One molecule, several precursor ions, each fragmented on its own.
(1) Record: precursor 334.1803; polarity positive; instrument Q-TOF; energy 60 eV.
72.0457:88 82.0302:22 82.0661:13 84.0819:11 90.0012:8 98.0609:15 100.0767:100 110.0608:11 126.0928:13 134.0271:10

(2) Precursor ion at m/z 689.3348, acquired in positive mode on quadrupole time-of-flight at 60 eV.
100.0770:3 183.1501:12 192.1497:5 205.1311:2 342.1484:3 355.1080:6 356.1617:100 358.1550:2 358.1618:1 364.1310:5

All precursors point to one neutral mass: 333.1730 from 334.1803 as [M+H]+; 333.1728 from 689.3348 as [2M+Na]+.
What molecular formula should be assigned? C14H27N3O4S
Give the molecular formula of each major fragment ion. from the [M+H]+ precursor, 100.0767 C5H10NO+; 98.0609 C5H8NO+; 82.0661 C5H8N+; 82.0302 C4H4NO+; 72.0457 C3H6NO+
What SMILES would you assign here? CCN(CC)C(=O)N1CCCC(S(=O)(=O)N2CCOCC2)C1
Structure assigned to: N,N-diethyl-3-(morpholine-4-sulfonyl)piperidine-1-carboxamide
